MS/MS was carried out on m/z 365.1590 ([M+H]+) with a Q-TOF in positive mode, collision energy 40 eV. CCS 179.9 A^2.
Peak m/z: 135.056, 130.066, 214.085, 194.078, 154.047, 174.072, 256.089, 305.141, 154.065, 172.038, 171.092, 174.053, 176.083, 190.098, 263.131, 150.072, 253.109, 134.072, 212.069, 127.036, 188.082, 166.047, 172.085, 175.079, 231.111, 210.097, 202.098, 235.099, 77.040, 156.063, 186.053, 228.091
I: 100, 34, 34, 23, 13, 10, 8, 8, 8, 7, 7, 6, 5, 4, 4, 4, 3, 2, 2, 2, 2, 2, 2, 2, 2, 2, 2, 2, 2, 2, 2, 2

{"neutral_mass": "364.1511", "formula": "C18H19F3N4O", "groups": "amide, aniline nitrogen, benzene ring, pyrrolidine, pyrazole, trifluoromethyl", "name": "N-{1-[2-(trifluoromethyl)phenyl]pyrrolidin-3-yl}-1H,4H,5H,6H-cyclopenta[c]pyrazole-3-carboxamide", "smiles": "O=C(NC1CCN(c2ccccc2C(F)(F)F)C1)c1n[nH]c2c1CCC2"}
